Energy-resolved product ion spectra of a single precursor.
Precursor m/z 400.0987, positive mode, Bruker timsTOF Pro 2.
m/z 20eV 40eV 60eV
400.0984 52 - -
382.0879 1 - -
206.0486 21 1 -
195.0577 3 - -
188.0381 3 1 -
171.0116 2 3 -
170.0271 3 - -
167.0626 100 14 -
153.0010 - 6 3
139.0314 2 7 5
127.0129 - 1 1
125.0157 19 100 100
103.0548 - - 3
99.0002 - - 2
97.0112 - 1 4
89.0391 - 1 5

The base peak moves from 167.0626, C10H12Cl+, at the lowest energy to 125.0157, C7H6Cl+, at the highest.
1. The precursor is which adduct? [M+H]+
2. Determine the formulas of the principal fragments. 206.0486 C7H12NO4S+, 167.0626 C10H12Cl+, 125.0157 C7H6Cl+
3. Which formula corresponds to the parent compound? C18H22ClNO5S
4. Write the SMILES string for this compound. c1cc(Cl)cc(CC(C)(C)C(=O)N2CC3(C2)C(C(=O)O)CCS3(=O)=O)c1
